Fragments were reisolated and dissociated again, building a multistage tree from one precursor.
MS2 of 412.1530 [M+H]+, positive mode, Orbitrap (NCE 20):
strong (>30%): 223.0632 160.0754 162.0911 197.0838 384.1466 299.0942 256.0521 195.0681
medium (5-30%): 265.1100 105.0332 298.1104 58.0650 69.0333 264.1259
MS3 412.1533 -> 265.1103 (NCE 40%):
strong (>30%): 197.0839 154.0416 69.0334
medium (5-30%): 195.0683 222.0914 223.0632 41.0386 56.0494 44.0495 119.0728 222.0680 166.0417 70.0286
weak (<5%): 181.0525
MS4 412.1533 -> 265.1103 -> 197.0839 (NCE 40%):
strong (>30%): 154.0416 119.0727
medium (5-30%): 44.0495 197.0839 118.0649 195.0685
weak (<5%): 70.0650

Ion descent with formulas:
C21H23ClN5O2+ -(C7H5N3O)-> C14H18ClN2O+ -(C4H4O)-> C10H14ClN2+
1. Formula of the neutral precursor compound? C21H22ClN5O2
2. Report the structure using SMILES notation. CCC(C(=O)N1CCN(c2cccc(Cl)c2)CC1)n1nnc2ccccc2c1=O
